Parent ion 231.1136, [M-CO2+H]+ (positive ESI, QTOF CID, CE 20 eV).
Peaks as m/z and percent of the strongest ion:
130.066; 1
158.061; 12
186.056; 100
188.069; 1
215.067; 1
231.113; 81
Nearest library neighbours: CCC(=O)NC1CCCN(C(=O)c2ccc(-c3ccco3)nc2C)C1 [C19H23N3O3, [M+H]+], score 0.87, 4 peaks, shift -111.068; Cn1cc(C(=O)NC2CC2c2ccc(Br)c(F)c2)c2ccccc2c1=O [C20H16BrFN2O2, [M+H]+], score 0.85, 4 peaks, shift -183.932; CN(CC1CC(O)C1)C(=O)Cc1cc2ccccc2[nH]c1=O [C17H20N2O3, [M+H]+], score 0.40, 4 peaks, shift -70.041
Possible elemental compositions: C14H14N2O4 (+2.9 ppm), C11H21ClF2OS (-3.0 ppm), C6H19ClN6O2S (-6.3 ppm), C15H15FN2S (+7.9 ppm), C10H20ClFO5 (-7.9 ppm); 33 CHNOPSFCl formulas within 10 ppm
Identify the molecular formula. C14H14N2O4
Structure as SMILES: COC(=O)CNC(=O)c1ccc(-c2ccco2)nc1C
